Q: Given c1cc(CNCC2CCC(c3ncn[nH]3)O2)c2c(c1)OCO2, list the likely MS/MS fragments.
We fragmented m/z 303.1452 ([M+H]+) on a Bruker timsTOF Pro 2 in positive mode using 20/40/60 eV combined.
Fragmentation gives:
[77.040]=147 = C6H5+
[79.056]=56 = C6H7+
[105.035]=71 = C7H5O+
[135.045]=999 = C8H7O2+
[152.083]=22 = C7H10N3O+
[303.146]=700 = C15H19N4O3+
CCS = 167.5
